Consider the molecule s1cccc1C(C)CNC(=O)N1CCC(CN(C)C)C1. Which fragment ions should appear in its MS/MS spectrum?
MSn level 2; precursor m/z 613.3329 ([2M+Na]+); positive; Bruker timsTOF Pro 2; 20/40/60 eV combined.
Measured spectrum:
Tall, 30-100%:
318.1614
Medium, 5-30%:
151.1218
Short, 0-5%:
151.1250	190.0293
